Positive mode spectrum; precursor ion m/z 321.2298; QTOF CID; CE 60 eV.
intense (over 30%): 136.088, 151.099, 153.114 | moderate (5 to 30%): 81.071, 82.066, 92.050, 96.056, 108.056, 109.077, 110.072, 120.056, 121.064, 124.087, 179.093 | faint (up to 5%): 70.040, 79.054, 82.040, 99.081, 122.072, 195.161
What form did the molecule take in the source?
[M+H]+
Determine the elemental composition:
C17H28N4O2
Please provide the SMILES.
CC1OCCCC1C(=O)N1CCC(c2nncn2C(C)C)CC1
